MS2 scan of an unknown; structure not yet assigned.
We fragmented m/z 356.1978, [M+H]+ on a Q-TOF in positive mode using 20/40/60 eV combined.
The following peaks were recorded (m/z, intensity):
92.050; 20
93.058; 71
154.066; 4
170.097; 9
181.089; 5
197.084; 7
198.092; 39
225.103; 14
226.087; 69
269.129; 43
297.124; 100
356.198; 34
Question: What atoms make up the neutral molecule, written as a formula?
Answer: C20H25N3O3
Question: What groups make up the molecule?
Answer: amide; benzene ring; pyridine
Question: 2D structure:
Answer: CCN(C)C(=O)C(C)NC(=O)Cc1cccc(OCc2cccnc2)c1
